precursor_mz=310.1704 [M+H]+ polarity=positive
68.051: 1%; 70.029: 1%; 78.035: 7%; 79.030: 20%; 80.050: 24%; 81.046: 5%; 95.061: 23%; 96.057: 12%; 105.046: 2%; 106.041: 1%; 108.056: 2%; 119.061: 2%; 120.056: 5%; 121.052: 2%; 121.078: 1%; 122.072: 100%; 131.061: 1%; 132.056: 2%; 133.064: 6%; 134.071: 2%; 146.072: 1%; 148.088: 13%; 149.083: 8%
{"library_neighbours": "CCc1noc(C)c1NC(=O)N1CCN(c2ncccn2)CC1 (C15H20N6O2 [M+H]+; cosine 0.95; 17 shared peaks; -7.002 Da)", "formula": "C14H23N5OS", "rdbe": "6", "groups": "urea, thioether, piperazine, pyrimidine", "smiles": "c1cnc(N2CCN(C(=O)NC(CC)CSC)CC2)nc1", "instrument": "Bruker timsTOF Pro 2", "collision_energy": "60 eV", "ccs": "171.6"}
